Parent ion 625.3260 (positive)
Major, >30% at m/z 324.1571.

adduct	[2M+Na]+
formula	C18H23NO3
fragments	324.1571 C18H23NNaO3+
instrument	Bruker timsTOF Pro 2
collision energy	20/40/60 eV combined
ccs	245.4
